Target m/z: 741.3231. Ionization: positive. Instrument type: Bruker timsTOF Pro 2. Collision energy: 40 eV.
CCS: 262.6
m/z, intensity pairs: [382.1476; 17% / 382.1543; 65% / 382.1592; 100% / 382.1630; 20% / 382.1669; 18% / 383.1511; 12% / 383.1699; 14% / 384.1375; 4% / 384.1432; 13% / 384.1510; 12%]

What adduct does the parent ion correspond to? [2M+Na]+
Molecular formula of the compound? C19H25N3O2S
